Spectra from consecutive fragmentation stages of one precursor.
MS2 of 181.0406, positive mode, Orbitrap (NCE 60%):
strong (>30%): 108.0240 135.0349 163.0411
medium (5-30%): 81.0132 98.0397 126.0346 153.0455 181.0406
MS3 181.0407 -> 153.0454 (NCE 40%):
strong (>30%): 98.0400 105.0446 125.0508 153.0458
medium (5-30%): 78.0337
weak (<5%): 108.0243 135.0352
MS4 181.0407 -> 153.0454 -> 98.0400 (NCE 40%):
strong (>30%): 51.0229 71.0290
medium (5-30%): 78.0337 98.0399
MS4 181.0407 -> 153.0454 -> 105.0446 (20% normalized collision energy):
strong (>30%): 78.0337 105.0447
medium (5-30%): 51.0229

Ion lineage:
C8H6FN2O2+ -(CO)-> C7H6FN2O+ -(C2HNO)-> C5H5FN+
C8H6FN2O2+ -(CO)-> C7H6FN2O+ -(CHFO)-> C6H5N2+
Q: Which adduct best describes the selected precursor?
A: [M+H]+
Q: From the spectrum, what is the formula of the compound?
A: C8H5FN2O2
Q: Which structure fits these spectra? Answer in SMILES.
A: O=C(O)c1cc(F)cc2[nH]cnc12
